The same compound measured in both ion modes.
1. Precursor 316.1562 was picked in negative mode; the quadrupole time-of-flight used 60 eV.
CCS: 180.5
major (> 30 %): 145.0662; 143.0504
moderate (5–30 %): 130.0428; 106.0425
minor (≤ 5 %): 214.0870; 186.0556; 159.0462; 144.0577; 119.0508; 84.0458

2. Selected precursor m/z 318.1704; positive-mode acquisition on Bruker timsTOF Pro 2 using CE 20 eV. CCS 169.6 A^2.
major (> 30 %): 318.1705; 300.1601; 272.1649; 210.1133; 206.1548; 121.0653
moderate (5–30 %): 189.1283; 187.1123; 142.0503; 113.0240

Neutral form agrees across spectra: 317.1635 from 316.1562 as [M-H]-; 317.1631 from 318.1704 as [M+H]+.
1. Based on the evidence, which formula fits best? C18H23NO4
2. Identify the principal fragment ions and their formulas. from the [M+H]+ precursor, 300.1601 C18H22NO3+; 272.1649 C17H22NO2+; 210.1133 C11H16NO3+; 206.1548 C13H20NO+; 121.0653 C8H9O+
3. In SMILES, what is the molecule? COc1ccc(CC2CCCCN2C(=O)C2CC2C(=O)O)cc1
